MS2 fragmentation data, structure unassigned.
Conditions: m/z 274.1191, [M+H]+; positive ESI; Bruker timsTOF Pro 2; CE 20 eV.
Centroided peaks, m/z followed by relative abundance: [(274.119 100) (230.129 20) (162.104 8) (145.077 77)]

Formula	C14H15N3O3
Smiles	Cc1cccn2cc(CNC(=O)C3(C(=O)O)CC3)nc12
